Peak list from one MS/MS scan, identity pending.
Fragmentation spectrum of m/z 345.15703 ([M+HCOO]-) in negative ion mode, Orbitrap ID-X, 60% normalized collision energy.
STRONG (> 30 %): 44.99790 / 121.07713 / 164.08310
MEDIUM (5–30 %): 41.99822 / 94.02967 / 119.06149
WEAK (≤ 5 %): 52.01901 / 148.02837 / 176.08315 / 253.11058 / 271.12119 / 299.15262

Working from [M+HCOO]-: M = 345.15703 - 44.9982 = 300.1588 Da.
Elemental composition C16H20N4O2 (+0.7 ppm, RDBE 9), picked from 12 formulas within 5 ppm.
Explaining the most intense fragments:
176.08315 C9H10N3O-, loss of C8H11NO3
164.08310 C8H10N3O-, loss of C9H11NO3
148.02837 C7H4N2O2-, loss of C10H17N2O2
121.07713 C7H9N2-, loss of C10H12N2O4
119.06149 C7H7N2-, loss of C10H14N2O4
94.02967 C5H4NO-, loss of C12H17N3O3
41.99822 CNO-, loss of C16H21N3O3; cyanate
Which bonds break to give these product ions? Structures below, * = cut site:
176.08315 *CNC(=O)c1n[nH]c2c1CCCC2
164.08310 *NC(=O)c1n[nH]c2c1CCCC2
148.02837 *Oc1ncccc1CNC(*)=O
121.07713 *c1n[nH]c2c1CCCC2
Pretty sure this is N-[(2-ETHOXYPYRIDIN-3-YL)METHYL]-4,5,6,7-TETRAHYDRO-1H-INDAZOLE-3-CARBOXAMIDE, C16H20N4O2, SMILES CCOc1ncccc1CNC(=O)c1n[nH]c2c1CCCC2.
